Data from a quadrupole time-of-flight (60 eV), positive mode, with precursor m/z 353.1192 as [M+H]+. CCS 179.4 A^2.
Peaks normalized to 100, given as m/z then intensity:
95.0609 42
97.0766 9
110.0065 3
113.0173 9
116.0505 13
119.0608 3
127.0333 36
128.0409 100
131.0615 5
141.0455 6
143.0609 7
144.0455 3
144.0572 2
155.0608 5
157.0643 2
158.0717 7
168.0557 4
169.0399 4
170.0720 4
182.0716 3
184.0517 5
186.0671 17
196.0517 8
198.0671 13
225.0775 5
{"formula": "C17H16N6OS", "smiles": "c1(C)[nH]c(SCc2nc3c(cnn3-c3ccccc3)c(=O)[nH]2)nc1C"}
